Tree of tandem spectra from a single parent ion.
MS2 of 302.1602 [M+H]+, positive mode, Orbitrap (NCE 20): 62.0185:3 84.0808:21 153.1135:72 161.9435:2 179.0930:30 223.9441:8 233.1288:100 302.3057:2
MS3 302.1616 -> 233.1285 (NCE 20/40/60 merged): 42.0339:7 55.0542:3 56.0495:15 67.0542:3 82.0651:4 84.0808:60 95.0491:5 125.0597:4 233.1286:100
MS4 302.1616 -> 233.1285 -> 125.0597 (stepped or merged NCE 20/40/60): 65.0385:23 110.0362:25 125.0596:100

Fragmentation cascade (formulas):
C15H20N5O2+ -(C2H3N3)-> C13H17N2O2+
Which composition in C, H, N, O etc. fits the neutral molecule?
C15H19N5O2
Best-matching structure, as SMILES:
COc1cccc(NC(=O)N2CCCC2Cn2cncn2)c1
